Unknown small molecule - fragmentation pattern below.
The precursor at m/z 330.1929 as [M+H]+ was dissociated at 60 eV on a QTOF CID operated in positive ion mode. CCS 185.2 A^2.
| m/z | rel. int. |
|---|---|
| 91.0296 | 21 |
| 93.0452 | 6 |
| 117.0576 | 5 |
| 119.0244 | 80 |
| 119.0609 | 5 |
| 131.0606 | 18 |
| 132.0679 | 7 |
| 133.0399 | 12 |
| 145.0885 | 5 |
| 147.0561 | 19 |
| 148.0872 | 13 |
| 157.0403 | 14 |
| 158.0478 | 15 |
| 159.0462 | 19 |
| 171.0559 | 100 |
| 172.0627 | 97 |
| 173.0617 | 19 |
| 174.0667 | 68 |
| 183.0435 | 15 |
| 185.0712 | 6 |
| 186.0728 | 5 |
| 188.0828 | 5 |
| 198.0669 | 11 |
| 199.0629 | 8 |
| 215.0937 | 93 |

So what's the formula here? C17H23N5O2. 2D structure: Cc1cc(C)n(-c2ccc(NC(=O)NCC3CCCC3O)cn2)n1.
